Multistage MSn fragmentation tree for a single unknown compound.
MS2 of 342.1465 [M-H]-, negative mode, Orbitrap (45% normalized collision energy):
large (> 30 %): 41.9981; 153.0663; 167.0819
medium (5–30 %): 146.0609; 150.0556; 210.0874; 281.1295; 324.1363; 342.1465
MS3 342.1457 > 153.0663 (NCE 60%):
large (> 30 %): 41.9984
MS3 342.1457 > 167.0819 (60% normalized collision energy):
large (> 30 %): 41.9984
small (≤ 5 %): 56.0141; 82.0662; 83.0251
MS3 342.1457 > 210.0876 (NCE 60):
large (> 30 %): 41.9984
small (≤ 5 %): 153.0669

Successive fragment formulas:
C18H20N3O4- -(C11H11NO2)-> C7H9N2O2-
C18H20N3O4- -(C10H9NO2)-> C8H11N2O2-
C18H20N3O4- -(C9H8O)-> C9H12N3O3-
{"formula": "C18H21N3O4", "smiles": "O=C(CN1C(=O)NC2(CCCC2)C1=O)NC1c2ccccc2CC1O"}
